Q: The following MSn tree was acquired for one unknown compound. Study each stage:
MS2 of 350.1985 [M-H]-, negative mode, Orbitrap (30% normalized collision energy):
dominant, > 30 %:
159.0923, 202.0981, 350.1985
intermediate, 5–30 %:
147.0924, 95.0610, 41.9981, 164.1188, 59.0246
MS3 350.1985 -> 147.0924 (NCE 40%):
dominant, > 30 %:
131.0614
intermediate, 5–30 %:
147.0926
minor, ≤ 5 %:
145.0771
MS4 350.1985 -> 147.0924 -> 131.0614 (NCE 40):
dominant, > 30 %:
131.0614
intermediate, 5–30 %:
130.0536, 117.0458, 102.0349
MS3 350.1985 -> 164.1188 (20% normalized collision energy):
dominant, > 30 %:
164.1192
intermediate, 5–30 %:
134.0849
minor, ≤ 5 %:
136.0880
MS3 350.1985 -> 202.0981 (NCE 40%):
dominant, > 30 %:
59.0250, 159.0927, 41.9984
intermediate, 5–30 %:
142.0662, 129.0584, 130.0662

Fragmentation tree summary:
C20H24N5O- -(C11H13N3O)-> C9H11N2- -(CH4)-> C8H7N2-
C20H24N5O- -(C11H10N2O)-> C9H14N3-
C20H24N5O- -(C9H12N2)-> C11H12N3O-
{"formula": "C20H25N5O", "smiles": "Cc1n[nH]c(C)c1C1CCCN1C(=O)NCCc1c[nH]c2ccccc12"}
